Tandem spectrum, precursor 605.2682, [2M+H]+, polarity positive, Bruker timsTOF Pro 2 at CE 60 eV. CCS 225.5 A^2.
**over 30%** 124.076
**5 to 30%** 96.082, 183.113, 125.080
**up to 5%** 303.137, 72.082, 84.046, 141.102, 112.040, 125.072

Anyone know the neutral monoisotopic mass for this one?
302.1300
Molecular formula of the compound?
C13H22N2O4S
Major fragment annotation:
183.113 C9H15N2O2+, 124.076 C7H10NO+, 96.082 C6H10N+
In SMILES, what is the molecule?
CC(C)(C)S(=O)(=O)CC(=O)NC1CC(=O)N(C2CC2)C1
